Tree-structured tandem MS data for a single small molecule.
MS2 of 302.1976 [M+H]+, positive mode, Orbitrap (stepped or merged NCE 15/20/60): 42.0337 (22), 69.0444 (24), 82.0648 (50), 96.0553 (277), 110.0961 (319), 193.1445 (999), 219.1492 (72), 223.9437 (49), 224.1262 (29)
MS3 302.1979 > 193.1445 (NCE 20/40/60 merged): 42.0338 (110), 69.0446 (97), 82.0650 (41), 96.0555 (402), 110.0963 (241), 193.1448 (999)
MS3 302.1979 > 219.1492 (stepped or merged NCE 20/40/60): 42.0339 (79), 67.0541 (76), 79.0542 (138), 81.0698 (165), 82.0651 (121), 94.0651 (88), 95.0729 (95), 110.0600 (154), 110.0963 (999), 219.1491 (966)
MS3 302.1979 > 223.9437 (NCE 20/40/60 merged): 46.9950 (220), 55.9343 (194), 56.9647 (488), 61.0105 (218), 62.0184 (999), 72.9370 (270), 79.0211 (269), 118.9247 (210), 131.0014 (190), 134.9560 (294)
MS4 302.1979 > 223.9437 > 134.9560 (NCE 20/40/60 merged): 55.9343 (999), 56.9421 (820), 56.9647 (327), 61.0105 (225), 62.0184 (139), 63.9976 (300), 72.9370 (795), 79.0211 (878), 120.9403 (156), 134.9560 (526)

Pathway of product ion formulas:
C16H24N5O+ -(C6H7NO)-> C10H17N4+
C16H24N5O+ -(C3H5N3)-> C13H19N2O+
Question: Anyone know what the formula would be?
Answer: C16H23N5O
Question: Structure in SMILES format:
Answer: Cc1cccnc1OCC1CCN(Cc2nncn2C)CC1
